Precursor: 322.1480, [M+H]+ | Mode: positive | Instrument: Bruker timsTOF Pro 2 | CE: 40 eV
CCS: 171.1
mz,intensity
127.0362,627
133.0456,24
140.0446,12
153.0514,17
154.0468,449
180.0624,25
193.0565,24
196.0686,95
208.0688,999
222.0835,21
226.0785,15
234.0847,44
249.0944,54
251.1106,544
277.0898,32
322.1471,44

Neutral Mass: 321.1401
Precursor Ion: C15H18F2N5O+
Formula: C15H17F2N5O
Groups: urea, benzene ring, aryl fluoride
Smiles: CCNC(=O)N1CCn2c(Cc3c(F)cccc3F)nnc2C1
